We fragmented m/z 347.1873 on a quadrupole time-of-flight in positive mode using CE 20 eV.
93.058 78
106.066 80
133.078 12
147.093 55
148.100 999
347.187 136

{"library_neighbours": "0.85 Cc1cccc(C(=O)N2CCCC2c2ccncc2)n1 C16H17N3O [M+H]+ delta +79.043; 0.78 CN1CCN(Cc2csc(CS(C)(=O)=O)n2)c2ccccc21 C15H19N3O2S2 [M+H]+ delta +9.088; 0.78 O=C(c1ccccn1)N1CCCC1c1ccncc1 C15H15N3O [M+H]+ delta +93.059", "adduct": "[M+H]+", "formula": "C21H22N4O", "fragments": "148.100 C9H12N2+, 106.066 C7H8N+, 93.058 C6H7N+", "groups": "lactam, tertiary amine, nitrile, benzene ring, pyridine", "smiles": "N#Cc1ccc(N2CCCC(N(Cc3ccncc3)C3CC3)C2=O)cc1"}
